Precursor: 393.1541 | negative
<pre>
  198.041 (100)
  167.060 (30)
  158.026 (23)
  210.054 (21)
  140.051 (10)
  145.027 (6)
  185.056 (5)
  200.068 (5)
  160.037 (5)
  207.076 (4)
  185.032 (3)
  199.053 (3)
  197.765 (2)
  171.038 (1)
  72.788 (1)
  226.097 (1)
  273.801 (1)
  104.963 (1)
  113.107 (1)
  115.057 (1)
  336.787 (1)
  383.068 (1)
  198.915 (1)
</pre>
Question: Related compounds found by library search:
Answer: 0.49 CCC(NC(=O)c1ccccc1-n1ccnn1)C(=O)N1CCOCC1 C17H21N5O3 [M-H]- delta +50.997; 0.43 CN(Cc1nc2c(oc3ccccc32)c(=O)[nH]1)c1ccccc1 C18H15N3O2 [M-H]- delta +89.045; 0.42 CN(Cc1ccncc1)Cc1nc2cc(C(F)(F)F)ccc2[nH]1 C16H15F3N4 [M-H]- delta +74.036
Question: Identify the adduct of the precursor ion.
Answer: [M-H]-
Question: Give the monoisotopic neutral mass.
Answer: 394.1617
Question: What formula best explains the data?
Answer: C19H21F3N4O2
Question: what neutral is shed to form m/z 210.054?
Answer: C8H13N3O2
Question: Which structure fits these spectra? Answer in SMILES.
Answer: C12(CNC(=O)Nc3cnn(-c4cccc(C(F)(F)F)c4)c3CC)CC(CO1)C2
Question: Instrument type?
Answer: Bruker timsTOF Pro 2
Question: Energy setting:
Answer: 60 eV
Question: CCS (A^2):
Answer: 198.2
